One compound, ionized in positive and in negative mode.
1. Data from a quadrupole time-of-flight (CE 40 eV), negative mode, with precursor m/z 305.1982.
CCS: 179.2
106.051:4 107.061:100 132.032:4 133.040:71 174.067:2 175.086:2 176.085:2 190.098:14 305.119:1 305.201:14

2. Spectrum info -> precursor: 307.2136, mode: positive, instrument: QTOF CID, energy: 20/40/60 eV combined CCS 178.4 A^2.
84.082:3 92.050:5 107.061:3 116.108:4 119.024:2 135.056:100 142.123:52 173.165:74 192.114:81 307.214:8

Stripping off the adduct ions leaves 306.2055 from 305.1982 as [M-H]-; 306.2063 from 307.2136 as [M+H]+.
{"formula": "C16H26N4O2", "fragments": "from the [M+H]+ precursor, 192.114 C10H14N3O+, 173.165 C9H21N2O+, 142.123 C8H16NO+, 135.056 C7H7N2O+, 92.050 C6H6N+", "smiles": "c1(C)cnccc1NC(=O)N(C)CCN1CC(C)OC(C)C1", "name": "3-{2-[(2R,6S)-2,6-dimethylmorpholin-4-yl]ethyl}-3-methyl-1-(3-methylpyridin-4-yl)urea"}
